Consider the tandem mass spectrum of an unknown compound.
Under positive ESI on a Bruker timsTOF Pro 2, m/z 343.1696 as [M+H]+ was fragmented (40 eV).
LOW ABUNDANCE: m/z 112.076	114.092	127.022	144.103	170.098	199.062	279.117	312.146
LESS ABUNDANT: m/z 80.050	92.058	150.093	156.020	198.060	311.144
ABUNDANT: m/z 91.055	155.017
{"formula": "C16H26N2O4S", "rdbe": "5", "smiles": "COCC1CC(OC)CN1Cc1cccc(S(=O)(=O)N(C)C)c1"}
